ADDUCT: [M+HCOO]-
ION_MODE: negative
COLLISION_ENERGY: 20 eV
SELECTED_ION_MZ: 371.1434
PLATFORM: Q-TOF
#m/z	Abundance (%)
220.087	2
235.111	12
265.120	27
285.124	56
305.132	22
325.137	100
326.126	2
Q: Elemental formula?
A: C13H21F3N2O4
Q: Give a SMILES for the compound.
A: O=C(NCC1(O)CCOCC1)C1COCCN1CC(F)(F)F
